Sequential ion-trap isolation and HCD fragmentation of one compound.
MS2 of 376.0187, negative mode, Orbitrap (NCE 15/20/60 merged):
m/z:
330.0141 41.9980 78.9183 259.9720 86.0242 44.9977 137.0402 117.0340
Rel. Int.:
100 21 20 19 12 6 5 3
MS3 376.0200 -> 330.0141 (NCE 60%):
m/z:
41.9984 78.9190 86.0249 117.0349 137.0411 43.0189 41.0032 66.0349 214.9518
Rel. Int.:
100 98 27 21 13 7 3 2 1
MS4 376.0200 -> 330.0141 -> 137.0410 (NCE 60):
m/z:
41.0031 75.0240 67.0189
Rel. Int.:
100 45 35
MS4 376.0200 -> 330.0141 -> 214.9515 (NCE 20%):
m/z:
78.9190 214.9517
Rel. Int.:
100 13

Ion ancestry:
C14H16BrFNO5- -(CH2O2)-> C13H14BrFNO3- -(C5H8BrNO2)-> C8H6FO-
C14H16BrFNO5- -(CH2O2)-> C13H14BrFNO3- -(C5H9NO2)-> C8H5BrFO-
Adduct	[M+HCOO]-
Formula	C13H15BrFNO3
Smiles	O=C(NC1CC(O)C1)C(C)(O)c1ccc(F)c(Br)c1
